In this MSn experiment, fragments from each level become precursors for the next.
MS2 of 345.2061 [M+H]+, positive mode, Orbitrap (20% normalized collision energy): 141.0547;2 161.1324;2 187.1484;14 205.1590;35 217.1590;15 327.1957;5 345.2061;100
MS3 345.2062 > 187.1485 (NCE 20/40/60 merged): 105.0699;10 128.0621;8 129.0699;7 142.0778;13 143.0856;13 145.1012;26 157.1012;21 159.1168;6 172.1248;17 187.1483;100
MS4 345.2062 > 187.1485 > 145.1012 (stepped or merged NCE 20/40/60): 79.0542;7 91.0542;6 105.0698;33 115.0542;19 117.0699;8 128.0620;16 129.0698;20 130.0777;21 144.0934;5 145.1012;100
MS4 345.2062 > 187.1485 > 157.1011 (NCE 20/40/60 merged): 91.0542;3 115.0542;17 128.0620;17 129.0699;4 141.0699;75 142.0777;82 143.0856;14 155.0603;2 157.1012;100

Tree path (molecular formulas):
C21H29O4+ -(C7H10O4)-> C14H19+ -(C3H6)-> C11H13+
C21H29O4+ -(C7H10O4)-> C14H19+ -(C2H6)-> C12H13+
Q: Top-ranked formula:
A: C21H28O4
Q: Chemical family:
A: Naphthopyrans
Q: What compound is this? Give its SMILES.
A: CC12C(=O)C=CC(C)(C)C1CCC1(C)OC3=C(CC12)C(=O)CC(C)O3
